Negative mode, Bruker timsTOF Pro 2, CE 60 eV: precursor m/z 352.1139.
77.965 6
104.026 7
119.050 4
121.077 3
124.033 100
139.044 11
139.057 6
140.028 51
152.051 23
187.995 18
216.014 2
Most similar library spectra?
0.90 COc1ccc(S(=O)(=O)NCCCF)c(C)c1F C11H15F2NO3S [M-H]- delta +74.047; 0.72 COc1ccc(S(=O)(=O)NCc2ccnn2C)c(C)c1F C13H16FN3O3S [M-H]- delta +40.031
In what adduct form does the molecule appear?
[M-H]-
Molecular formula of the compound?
C16H20FN3O3S
Molecular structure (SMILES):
COc1ccc(S(=O)(=O)NCC2CCc3nccn3C2)c(C)c1F
